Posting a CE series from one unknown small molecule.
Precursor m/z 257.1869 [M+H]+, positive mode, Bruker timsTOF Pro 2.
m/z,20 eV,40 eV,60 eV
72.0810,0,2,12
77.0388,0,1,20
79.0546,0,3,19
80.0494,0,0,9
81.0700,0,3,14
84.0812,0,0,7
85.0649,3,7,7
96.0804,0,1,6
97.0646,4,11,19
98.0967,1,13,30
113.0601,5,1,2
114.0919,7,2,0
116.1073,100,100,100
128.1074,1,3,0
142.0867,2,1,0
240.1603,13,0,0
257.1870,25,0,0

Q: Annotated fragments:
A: 240.1603 C13H22NO3+; 116.1073 C6H14NO+; 98.0967 C6H12N+; 97.0646 C6H9O+; 81.0700 C6H9+; 79.0546 C6H7+; 77.0388 C6H5+; 72.0810 C4H10N+
Q: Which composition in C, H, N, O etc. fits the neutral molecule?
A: C13H24N2O3
Q: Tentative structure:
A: CC1(C)CN(C(=O)C2(CN)CCOCC2)CCO1
